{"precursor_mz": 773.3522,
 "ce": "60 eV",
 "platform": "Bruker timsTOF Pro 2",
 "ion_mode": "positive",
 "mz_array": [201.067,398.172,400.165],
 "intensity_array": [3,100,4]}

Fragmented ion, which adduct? [2M+Na]+. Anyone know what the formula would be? C16H29N3O5S. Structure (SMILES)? O=C(NC1CCOC2(CCOCC2)C1)N1CCC(S(=O)(=O)NCC)C1.
